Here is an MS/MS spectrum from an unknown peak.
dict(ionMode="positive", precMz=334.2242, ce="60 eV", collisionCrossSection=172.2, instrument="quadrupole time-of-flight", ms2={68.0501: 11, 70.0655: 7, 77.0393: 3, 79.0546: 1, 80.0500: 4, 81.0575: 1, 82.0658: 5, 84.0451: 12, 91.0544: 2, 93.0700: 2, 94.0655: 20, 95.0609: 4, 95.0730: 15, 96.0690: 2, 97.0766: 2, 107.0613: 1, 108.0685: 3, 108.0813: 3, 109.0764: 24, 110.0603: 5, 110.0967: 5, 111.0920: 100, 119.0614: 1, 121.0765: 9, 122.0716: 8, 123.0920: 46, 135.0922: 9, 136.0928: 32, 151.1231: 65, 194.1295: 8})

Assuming [M+H]+, subtracting the adduct gives 334.2242 - 1.0073 = 333.2169 Da for the neutral.
Neutral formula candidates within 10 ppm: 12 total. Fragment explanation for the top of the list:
C17H27N5O2 +1.3 ppm, 92%
C14H28FN5O3 -2.1 ppm, 83%
C15H32N3O3P -3.6 ppm, 83%
C15H26F3N5 +8.7 ppm, 86%
C12H25F2N9 -9.5 ppm, 86%
C15H26F3N5 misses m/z 84.0451; C17H27N5O2 gets it as C4H6NO+.
With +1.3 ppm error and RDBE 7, C17H27N5O2 fits the fragments better than the alternatives.
Main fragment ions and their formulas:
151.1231 C9H15N2+, loss of C8H13N3O2
135.0922 C8H11N2+, loss of C9H17N3O2
123.0920 C7H11N2+, loss of C10H17N3O2
121.0765 C7H9N2+, loss of C10H19N3O2
111.0920 C6H11N2+, loss of C11H17N3O2
109.0764 C6H9N2+, loss of C11H19N3O2
94.0655 C6H8N+, loss of C11H20N4O2
84.0451 C4H6NO+, loss of C13H22N4O
68.0501 C4H6N+, loss of C13H22N4O2
Which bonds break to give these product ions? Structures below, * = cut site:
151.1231 *C(CC)c1c(C)nn(C)c1C
123.0920 *C(*)c1c(C)nn(C)c1C
121.0765 *C(*)c1c(C)nn(C)c1C
111.0920 *c1c(C)nn(C)c1C
The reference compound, CCC(NC(=O)N(C)Cc1c(C)noc1C)c1c(C)nn(C)c1C, has the formula C17H27N5O2.
